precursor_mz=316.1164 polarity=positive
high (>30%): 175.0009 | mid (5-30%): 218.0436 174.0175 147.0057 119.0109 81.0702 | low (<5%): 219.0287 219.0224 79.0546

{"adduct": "[M+H]+", "candidate_formulas": "C10H22NO8P (+2.6 ppm), C15H16F3NO3 (+2.8 ppm), C15H19F2NO2S (-4.2 ppm), C10H17N7O3S (-7.1 ppm), C10H14F5N5O (-8.7 ppm); 47 CHNOPSFCl formulas within 10 ppm", "formula": "C15H16F3NO3", "name": "2,3,6-trifluoro-5-{9-oxa-6-azaspiro[4.5]decane-6-carbonyl}phenol", "smiles": "O=C(c1cc(F)c(F)c(O)c1F)N1CCOCC12CCCC2", "instrument": "Bruker timsTOF Pro 2", "collision_energy": "40 eV", "ccs": "165.7"}
